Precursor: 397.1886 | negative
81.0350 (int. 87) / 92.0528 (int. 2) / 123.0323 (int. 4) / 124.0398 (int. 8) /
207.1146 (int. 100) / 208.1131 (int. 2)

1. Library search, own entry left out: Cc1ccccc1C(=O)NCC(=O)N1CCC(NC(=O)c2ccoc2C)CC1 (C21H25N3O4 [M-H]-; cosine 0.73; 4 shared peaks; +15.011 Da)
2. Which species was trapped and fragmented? [M-H]-
3. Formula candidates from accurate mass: C21H26N4O4 (+1.2 ppm), C18H27FN4O5 (-1.7 ppm), C9H26F4N10OS (+2.7 ppm), C11H30N10O2S2 (-9.0 ppm); 86 CHNOPSFCl formulas within 10 ppm
4. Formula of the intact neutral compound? C21H26N4O4
5. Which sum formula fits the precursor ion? C21H25N4O4-
6. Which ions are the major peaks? 207.1146 C11H15N2O2-, 124.0398 C6H6NO2-, 81.0350 C5H5O-
7. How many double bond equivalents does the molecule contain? 11
8. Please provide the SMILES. C1CC(NC(=O)c2ccoc2C)CCN1C(=O)NCc1ccc(NC(C)=O)cc1
9. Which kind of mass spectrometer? Bruker timsTOF Pro 2
10. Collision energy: 60 eV
11. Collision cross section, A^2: 192.1
